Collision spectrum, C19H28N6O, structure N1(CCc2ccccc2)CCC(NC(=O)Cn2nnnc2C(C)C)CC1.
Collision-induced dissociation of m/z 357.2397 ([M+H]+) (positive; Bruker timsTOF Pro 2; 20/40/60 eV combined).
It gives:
LARGE [over 30%]	105.0702 141.1026 188.1439 357.2404
MEDIUM [5 to 30%]	77.0393 79.0549 98.0605 103.0544 142.1002 186.1285 287.1876 329.2347
SMALL [up to 5%]	113.1078 134.0972 160.1123 314.2231
Ion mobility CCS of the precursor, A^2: 189.2
